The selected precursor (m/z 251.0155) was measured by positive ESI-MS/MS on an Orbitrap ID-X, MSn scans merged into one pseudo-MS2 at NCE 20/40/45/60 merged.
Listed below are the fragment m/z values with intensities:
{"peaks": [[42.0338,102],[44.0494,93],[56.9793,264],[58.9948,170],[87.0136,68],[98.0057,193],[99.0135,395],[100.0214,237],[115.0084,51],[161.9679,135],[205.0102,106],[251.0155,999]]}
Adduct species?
[M+H]+
If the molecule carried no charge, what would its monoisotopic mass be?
250.0082
Which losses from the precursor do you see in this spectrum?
CH2O2 (formic acid (or H2O + CO)) to 205.0102
Provide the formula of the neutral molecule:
C7H10N2O4S2
2D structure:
Cc1ncc(S(=O)(=O)N(C)CC(=O)O)s1
